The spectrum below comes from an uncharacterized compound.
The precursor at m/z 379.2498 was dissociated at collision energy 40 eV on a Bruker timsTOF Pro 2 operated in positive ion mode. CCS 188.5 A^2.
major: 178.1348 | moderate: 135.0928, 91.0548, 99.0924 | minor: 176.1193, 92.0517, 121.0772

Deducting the [M+H]+ adduct from the precursor gives 379.2498 - 1.0073 = 378.2425 Da.
formula_candidates=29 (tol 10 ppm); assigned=C23H30N4O; error=+1.5 ppm; rdbe=11
Diagnostic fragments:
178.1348 C10H16N3+, loss of C13H15NO
176.1193 C10H14N3+, loss of C13H17NO
135.0928 C8H11N2+, loss of C15H20N2O
99.0924 C5H11N2+, loss of C18H20N2O
91.0548 C7H7+, loss of C16H24N4O; benzyl/tropylium
Which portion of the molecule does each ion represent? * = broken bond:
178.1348 *N1CCN(Cc2ccccn2)CC1
176.1193 *N1CCN(Cc2ccccn2)CC1
99.0924 *CN1CCN(*)CC1
91.0548 *C(*)c1ccccc1
Hit: N-(2-cyclobutyl-1-phenylethyl)-4-[(pyridin-2-yl)methyl]piperazine-1-carboxamide, C23H30N4O, O=C(NC(CC1CCC1)c1ccccc1)N1CCN(Cc2ccccn2)CC1
